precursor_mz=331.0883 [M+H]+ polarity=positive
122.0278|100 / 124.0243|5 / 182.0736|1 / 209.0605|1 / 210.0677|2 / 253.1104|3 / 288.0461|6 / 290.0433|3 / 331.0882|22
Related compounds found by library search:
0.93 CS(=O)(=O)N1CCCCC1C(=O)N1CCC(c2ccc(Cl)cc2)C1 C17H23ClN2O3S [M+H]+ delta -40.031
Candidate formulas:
C10H20FN2O5PS (-1.3 ppm), C14H19ClN2O3S (+1.6 ppm), C20H14N2OS (-5.0 ppm), C14H22Cl2F2S (+6.9 ppm); 84 CHNOPSFCl formulas within 10 ppm
Formula:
C14H19ClN2O3S
Molecular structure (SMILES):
Cc1cc(Cl)cc2c1N(C(=O)CN(C)S(C)(=O)=O)CCC2
MS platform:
Bruker timsTOF Pro 2
CE:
20 eV
CCS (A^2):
171.8
